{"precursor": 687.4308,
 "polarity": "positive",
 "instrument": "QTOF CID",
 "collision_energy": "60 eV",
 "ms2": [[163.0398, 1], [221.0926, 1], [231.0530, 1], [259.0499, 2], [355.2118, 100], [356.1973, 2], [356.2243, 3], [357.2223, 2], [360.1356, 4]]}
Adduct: [2M+Na]+
Neutral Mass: 332.2212
Formula: C18H28N4O2
Smiles: Cc1n[nH]c(C)c1CC(=O)N1CCCC(NC(=O)C2CCCC2)C1
